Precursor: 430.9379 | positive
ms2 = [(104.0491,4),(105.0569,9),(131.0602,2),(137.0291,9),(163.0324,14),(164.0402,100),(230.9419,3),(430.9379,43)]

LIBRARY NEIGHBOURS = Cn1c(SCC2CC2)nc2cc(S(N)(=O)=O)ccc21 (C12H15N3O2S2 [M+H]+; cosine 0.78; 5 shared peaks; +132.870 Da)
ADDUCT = [M+H]+
FORMULA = C14H11IN2O2S2
RDBE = 10
GROUPS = sulfonamide, benzene ring, thiazole
SMILES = Cc1cccc2sc(NS(=O)(=O)c3ccc(I)cc3)nc12
INSTRUMENT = Orbitrap ID-X
COLLISION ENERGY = merged NCE 20/30/45/60
